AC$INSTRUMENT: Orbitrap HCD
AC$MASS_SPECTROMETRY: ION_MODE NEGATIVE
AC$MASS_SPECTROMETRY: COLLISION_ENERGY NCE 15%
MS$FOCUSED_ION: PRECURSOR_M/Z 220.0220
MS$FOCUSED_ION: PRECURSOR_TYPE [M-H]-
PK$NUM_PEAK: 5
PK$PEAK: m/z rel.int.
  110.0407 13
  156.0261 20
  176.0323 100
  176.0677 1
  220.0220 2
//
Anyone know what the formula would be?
C8H6F3NO3
Annotated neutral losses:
CO2 (carbon dioxide) to 176.0323
Functional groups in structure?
carboxylic acid; pyridine; trifluoromethyl
Translate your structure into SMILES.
O=C(O)Cn1cc(C(F)(F)F)ccc1=O
